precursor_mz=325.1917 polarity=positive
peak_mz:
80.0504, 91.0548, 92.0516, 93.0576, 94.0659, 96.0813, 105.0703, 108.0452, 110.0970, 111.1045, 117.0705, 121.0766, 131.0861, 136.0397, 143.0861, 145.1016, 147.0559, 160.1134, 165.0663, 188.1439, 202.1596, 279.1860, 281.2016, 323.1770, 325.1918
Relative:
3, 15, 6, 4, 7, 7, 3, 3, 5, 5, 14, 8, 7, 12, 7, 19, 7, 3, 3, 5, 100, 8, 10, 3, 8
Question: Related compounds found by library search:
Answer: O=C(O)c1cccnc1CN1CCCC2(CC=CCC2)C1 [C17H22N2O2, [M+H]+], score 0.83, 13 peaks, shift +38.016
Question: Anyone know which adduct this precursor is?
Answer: [M+H]+
Question: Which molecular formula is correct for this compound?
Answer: C20H24N2O2
Question: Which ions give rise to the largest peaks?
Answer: 202.1596 C14H20N+, 145.1016 C11H13+, 91.0548 C7H7+
Question: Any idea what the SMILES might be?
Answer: CC1(CCc2ccccc2)CCN(Cc2ncccc2C(=O)O)C1
Question: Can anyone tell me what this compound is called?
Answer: 2-{[3-methyl-3-(2-phenylethyl)pyrrolidin-1-yl]methyl}pyridine-3-carboxylic acid
Question: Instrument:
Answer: Bruker timsTOF Pro 2
Question: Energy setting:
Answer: 40 eV
Question: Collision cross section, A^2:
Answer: 176.4
